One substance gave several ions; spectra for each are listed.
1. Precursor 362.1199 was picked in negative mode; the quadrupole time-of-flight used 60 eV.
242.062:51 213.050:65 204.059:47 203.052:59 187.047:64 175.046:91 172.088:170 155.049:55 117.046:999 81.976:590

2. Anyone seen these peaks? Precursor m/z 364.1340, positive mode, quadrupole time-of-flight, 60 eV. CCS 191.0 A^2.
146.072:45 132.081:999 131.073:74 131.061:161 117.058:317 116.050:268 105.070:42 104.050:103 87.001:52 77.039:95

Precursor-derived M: 363.1272 from 362.1199 as [M-H]-; 363.1267 from 364.1340 as [M+H]+.
FORMULA: C18H17N7S
FRAGMENTS: from the [M-H]- precursor, 204.059 C10H10N3S-, 203.052 C10H9N3S-, 172.088 C10H10N3-, 155.049 C9H5N3-
SMILES: CCc1ccc(-c2nc(SCc3nnnn3-c3ccccc3)n[nH]2)cc1
NAME: 5-({[5-(4-ethylphenyl)-1H-1,2,4-triazol-3-yl]sulfanyl}methyl)-1-phenyl-1H-1,2,3,4-tetrazole
